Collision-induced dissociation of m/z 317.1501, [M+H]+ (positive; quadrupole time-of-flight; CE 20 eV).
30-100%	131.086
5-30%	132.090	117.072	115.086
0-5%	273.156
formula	C17H20N2O4
fragments	131.086 C10H11+, 117.072 C9H9+, 115.086 C5H11N2O+
smiles	O=C(O)C(=O)N1CCN(C(=O)C2(c3ccccc3)CCC2)CC1
name	2-oxo-2-[4-(1-phenylcyclobutanecarbonyl)piperazin-1-yl]acetic acid
